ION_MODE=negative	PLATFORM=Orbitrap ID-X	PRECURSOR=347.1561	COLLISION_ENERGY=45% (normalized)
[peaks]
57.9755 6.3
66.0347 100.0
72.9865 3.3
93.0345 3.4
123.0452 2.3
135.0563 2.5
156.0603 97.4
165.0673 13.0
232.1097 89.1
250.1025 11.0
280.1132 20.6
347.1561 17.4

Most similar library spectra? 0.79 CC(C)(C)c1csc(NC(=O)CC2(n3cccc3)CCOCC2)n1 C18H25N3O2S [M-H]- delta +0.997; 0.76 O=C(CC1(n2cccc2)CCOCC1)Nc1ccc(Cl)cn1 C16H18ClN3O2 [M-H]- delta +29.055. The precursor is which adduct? [M-H]-. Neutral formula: C17H24N4O2S. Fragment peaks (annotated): 280.1132 C13H18N3O2S-, 156.0603 C6H10N3S-, 66.0347 C4H4N-. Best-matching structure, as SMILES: CC(C)Cc1nnc(NC(=O)CC2(n3cccc3)CCOCC2)s1. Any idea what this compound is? EiM08-38804.
